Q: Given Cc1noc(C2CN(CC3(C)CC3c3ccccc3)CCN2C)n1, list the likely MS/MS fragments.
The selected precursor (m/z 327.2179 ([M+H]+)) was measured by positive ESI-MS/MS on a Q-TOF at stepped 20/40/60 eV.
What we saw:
145.102 / 1.00 [C11H13+]; 117.071 / 0.36 [C9H9+]; 243.186 / 0.27 [C16H23N2+]; 91.055 / 0.25 [C7H7+]; 130.079 / 0.14 [C10H10+]; 105.071 / 0.14 [C8H9+]; 115.055 / 0.13 [C9H7+]; 99.093 / 0.10 [C5H11N2+]
